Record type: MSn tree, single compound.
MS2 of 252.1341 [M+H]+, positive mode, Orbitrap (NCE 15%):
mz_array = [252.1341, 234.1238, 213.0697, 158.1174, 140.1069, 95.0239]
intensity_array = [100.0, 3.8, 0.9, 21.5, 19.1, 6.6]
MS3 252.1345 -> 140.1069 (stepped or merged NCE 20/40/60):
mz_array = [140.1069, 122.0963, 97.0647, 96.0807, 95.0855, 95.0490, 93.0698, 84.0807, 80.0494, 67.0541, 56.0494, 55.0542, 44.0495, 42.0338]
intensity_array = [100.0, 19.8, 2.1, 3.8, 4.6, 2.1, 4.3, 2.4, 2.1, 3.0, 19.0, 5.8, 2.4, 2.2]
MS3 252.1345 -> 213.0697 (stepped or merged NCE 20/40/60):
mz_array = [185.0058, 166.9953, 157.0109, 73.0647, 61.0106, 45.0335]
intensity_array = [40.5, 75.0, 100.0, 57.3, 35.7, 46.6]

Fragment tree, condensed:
C12H18N3O3+ -(C4H4N2O2)-> C8H14NO+
Q: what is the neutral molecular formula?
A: C12H17N3O3
Q: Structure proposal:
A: C1(CCC(=O)O)CCN(C(=O)c2cn[nH]c2)CC1
